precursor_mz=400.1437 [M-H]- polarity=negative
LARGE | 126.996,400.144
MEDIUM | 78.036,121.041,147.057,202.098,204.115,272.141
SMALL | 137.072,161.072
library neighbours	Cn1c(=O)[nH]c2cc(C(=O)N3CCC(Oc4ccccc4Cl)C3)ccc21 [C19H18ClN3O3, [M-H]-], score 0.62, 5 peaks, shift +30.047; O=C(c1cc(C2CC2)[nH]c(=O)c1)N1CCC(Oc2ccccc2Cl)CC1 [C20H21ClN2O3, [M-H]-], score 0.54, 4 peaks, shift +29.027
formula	C21H24ClN3O3
fragments	204.115 C11H14N3O-; 126.996 C6H4ClO-; 78.036 C5H4N-
groups	amide, benzene ring, pyridine, piperidine, aryl chloride
smiles	CC(C)(Oc1ccc(Cl)cc1)C(=O)N1CCC(NC(=O)c2ccncc2)CC1
instrument	Bruker timsTOF Pro 2
collision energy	20/40/60 eV combined
ccs	204.0
